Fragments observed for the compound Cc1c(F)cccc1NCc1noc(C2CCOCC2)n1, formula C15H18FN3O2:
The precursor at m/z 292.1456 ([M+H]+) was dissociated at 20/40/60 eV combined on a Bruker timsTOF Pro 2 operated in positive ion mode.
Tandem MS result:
(67.054,5) "C5H7+"
(85.065,11) "C5H9O+"
(109.045,7) "C7H6F+"
(125.064,2) "C7H8FN+"
(136.056,16) "C8H7FN+"
(138.072,5) "C8H9FN+"
(148.043,3)
(149.050,2)
(151.067,31)
(160.088,3)
(163.067,30)
(164.066,15)
(165.070,12)
(178.078,5) "C9H9FN3+"
(179.086,2)
(180.094,100) "C9H11FN3+"
(181.078,4)
(277.122,5) "C14H16FN3O2+"
(292.146,67) "C15H19FN3O2+"
CCS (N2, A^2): 171.3
